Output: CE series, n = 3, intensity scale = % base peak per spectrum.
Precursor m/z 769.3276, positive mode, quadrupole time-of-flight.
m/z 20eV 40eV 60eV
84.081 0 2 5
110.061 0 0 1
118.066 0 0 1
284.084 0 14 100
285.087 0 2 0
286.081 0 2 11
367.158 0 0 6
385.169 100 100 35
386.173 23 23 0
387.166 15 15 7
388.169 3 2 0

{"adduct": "[2M+H]+", "formula": "C22H25ClN2O2", "name": "1-(3-{[3-(2-chlorophenyl)cyclobutyl]amino}benzoyl)piperidin-3-ol", "smiles": "O=C(c1cccc(NC2CC(c3ccccc3Cl)C2)c1)N1CCCC(O)C1"}
